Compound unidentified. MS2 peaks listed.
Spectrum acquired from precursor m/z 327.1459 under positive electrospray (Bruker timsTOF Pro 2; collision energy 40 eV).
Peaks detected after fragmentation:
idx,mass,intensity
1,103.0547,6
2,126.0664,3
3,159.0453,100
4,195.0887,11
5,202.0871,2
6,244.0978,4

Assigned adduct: [M+H]+. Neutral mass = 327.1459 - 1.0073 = 326.1386 Da.
Exam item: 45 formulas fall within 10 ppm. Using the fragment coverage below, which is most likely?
C10H18N10OS +0.1 ppm, 100%
C14H19FN4O4 -1.3 ppm, 100%
C17H18N4O3 +2.2 ppm, 100%
C12H19ClN8O +4.9 ppm, 100%
Equal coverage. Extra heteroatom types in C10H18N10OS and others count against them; C17H18N4O3 stands (+2.2 ppm, RDBE 11).
Assigned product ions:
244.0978 C14H14NO3+, loss of C3H5N3
195.0887 C8H11N4O2+, loss of C9H8O
159.0453 C10H7O2+, loss of C7H12N4O
103.0547 C8H7+, loss of C9H12N4O3
Substructure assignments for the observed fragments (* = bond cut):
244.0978 *C1CN(C(=O)c2oc3ccccc3c2C)CCO1
195.0887 *C(=O)N1CCOC(c2nncn2C)C1
159.0453 *C(=O)c1oc2ccccc2c1C
Identified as Cc1c(C(=O)N2CCOC(c3nncn3C)C2)oc2ccccc12 (molecular formula C17H18N4O3).
